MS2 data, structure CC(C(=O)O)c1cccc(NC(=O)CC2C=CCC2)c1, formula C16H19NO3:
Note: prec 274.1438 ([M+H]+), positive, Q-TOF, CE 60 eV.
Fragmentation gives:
67.055 (17), 77.039 (100), 79.055 (38), 81.071 (20), 91.055 (55), 92.050 (8), 93.058 (34), 93.070 (12), 94.065 (17), 103.055 (83), 105.070 (12), 117.058 (7), 118.065 (15), 119.049 (16), 119.073 (10), 120.081 (47)
